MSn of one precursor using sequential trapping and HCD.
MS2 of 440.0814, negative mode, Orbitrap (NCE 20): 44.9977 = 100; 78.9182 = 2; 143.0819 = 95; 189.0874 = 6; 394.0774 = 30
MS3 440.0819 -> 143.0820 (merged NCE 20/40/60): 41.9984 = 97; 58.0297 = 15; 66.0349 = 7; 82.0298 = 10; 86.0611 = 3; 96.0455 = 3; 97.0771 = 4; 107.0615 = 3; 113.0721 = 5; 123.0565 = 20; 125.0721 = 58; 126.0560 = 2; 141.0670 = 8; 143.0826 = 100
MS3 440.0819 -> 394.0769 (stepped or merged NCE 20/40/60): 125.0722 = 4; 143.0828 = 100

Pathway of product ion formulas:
C18H23BrN3O5- -(C12H12BrNO3)-> C6H11N2O2-
C18H23BrN3O5- -(CH2O2)-> C17H21BrN3O3-
Adduct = [M+HCOO]-
Formula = C17H22BrN3O3
Smiles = c1(Br)cccc(C2(CNC(=O)N3CC(O)C(CC(N)=O)C3)CC2)c1
